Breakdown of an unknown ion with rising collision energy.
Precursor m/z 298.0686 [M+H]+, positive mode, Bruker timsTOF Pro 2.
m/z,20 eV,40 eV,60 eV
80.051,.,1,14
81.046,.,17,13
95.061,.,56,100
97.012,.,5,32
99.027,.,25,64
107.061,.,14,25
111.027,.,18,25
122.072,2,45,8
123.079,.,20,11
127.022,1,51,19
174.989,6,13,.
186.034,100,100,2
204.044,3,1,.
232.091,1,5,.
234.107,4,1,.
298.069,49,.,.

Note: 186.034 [C6H8N3O2S+] is the top peak at low CE, replaced by 95.061 [C5H7N2+] once the energy is high.
1. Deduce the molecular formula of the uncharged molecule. C12H15N3O2S2
2. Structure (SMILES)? Cc1cc(C)nc(NS(=O)(=O)c2cc(C)c(C)s2)n1
